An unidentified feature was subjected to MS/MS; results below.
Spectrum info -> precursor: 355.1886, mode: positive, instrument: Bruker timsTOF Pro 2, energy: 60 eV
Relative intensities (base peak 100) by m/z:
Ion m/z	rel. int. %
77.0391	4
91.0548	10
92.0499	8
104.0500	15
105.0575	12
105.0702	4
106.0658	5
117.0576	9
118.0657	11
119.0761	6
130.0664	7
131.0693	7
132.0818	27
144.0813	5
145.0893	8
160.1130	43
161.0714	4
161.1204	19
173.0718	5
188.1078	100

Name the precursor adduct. [M+H]+
Q: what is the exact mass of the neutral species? 354.1804
What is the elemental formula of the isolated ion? C18H23N6O2+
Fragment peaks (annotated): 188.1078 C12H14NO+, 160.1130 C11H14N+, 132.0818 C9H10N+
Ion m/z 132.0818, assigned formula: C9H10N+
For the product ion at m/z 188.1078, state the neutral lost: C6H9N5O
Formula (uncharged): C18H22N6O2
Double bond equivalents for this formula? 11
Functional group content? amide; aniline nitrogen; benzene ring; piperidine
Proposed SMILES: NC(=O)c1cn(C2CN(C(=O)c3ccc(N4CCCCC4)cc3)C2)nn1
